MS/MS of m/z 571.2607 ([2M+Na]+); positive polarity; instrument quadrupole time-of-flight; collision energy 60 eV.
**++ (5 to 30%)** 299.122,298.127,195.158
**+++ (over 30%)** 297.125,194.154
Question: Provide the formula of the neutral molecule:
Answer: C12H22N2O3S
Question: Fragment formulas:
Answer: 194.154 C12H20NO+
Question: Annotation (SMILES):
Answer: NS(=O)(=O)CC1CCCN1C(=O)C1CCCCC1
